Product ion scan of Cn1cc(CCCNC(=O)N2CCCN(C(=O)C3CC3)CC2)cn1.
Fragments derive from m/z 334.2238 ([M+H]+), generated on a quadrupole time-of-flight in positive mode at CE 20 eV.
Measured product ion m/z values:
101.108|6.1(C5H13N2+) 126.092|5.6(C7H12NO+) 127.088|4.4(C6H11N2O+) 166.098|4.1(C8H12N3O+) 169.134|100.0(C9H17N2O+) 195.113|3.3(C10H15N2O2+) 334.224|35.8(C17H28N5O2+)
CCS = 171.8
